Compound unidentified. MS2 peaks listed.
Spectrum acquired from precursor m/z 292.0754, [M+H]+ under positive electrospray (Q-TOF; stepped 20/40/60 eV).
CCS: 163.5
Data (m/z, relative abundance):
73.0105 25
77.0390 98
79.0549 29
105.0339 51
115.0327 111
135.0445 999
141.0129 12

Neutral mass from [M+H]+: 292.0754 - 1.0073 = 291.0681 Da.
Taking C13H13N3O3S from the 50 candidates at 10 ppm (+1.2 ppm error, RDBE 9).
Key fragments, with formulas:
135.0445 C8H7O2+, loss of C5H7N3OS; methylenedioxybenzyl or methoxybenzoyl
115.0327 C4H7N2S+, loss of C9H7NO3
105.0339 C7H5O+, loss of C6H9N3O2S
77.0390 C6H5+, loss of C7H9N3O3S; phenyl
Fragment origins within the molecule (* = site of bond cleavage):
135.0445 *Cc1ccc2c(c1)OCO2
115.0327 *Nc1ncc(C)s1
It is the C13H13N3O3S compound drawn as Cc1cnc(NC(=O)NCc2ccc3c(c2)OCO3)s1.
